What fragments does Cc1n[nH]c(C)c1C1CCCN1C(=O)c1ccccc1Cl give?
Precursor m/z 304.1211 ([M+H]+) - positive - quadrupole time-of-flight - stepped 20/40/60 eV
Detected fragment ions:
peaks <- data.frame(mz = c(304.121, 208.053, 149.108, 138.996, 111.000, 75.023),
  intensity = c(12, 16, 3, 100, 24, 3),
  annotation = c("C16H19ClN3O+", "C11H11ClNO+", "C9H13N2+", "C7H4ClO+", "C6H4Cl+", "C6H3+"))
CCS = 171.3
